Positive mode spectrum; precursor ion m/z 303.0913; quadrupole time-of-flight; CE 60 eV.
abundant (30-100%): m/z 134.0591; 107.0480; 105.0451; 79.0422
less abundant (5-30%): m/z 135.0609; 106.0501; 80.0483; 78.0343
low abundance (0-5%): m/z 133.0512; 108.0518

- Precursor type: [M+H]+
- Possible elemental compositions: C12H8F2N8 (+0.1 ppm), C14H14N4O2S (+0.9 ppm), C12H16FN2O4P (+2.8 ppm), C9H15ClN8S (+3.7 ppm), C11H12F2N4O4 (+4.5 ppm); 52 CHNOPSFCl formulas within 10 ppm
- Neutral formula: C14H14N4O2S
- Give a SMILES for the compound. CCc1ccc(S(=O)(=O)Nc2ccc3[nH]nnc3c2)cc1
